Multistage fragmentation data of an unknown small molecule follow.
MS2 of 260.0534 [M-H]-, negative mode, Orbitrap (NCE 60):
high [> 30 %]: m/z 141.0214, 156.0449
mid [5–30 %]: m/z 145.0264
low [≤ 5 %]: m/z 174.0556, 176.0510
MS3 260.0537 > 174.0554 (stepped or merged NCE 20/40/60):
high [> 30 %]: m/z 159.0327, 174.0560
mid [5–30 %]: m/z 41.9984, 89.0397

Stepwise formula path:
C11H9F3NO3- -(CHF3O)-> C10H8NO2-
Q: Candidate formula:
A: C11H10F3NO3
Q: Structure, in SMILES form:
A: c1ccc(C(F)(F)F)cc1C(=O)N(C)CC(=O)O
